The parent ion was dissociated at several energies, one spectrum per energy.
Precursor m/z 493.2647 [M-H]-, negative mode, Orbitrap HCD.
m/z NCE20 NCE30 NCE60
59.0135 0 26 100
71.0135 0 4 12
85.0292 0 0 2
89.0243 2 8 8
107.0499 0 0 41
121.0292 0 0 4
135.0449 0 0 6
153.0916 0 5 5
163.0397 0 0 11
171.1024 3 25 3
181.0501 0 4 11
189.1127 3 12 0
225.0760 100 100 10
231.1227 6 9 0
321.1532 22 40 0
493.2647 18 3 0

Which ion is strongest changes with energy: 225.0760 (C11H13O5-) at the low end, 59.0135 (C2H3O2-) at the high end.
Q: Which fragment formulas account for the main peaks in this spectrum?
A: 225.0760 C11H13O5-; 189.1127 C9H17O4-; 181.0501 C9H9O4-; 171.1024 C9H15O3-; 163.0397 C9H7O3-; 107.0499 C7H7O-; 71.0135 C3H3O2-; 59.0135 C2H3O2-
Q: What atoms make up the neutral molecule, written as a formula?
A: C23H42O11
Q: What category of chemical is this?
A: Organooxygen compounds / Carbohydrates and carbohydrate conjugates
Q: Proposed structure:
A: CCC(C)C(CC(O)CC(=O)O)OC(=O)CC(O)CC(OC1OC(CO)C(O)C1O)C(C)CC
